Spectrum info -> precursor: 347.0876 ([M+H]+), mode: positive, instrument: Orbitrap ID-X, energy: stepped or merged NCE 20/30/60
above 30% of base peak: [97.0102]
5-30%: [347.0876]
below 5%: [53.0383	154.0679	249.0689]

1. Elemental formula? C17H18N2O2S2
2. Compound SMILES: CCCN(Cc1ccsc1)S(=O)(=O)c1cccc2cccnc12
